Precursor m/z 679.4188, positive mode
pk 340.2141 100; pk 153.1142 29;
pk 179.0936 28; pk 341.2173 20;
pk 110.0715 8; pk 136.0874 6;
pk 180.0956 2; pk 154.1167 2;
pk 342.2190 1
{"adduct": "[2M+H]+", "formula": "C19H25N5O", "fragments": "340.2141 C19H26N5O+; 179.0936 C8H11N4O+; 153.1142 C7H13N4+; 136.0874 C7H10N3+; 110.0715 C5H8N3+", "smiles": "Cc1ccccc1C1(CNC(=O)NC(C)c2nnc3n2CCC3)CC1", "instrument": "Bruker timsTOF Pro 2", "collision_energy": "20/40/60 eV combined", "ccs": "255.3"}
